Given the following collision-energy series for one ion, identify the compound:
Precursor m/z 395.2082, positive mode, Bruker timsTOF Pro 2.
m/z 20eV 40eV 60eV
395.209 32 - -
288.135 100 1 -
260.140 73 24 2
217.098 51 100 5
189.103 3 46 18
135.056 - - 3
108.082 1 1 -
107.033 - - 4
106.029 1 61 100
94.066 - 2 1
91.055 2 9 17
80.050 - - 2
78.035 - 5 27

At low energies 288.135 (C15H18N3O3+) dominates the spectrum; 106.029 (C6H4NO+) does so at high energies.
Which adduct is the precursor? [M+H]+
What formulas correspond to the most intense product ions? 288.135 C15H18N3O3+, 260.140 C14H18N3O2+, 217.098 C12H13N2O2+, 189.103 C11H13N2O+, 106.029 C6H4NO+, 91.055 C7H7+, 78.035 C5H4N+
State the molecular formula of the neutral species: C22H26N4O3
Top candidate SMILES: C(NC(=O)C(C)NC(=O)C1CCCN(C(=O)c2ccncc2)C1)c1ccccc1
Name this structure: N-benzyl-2-{[1-(pyridine-4-carbonyl)piperidin-3-yl]formamido}propanamide
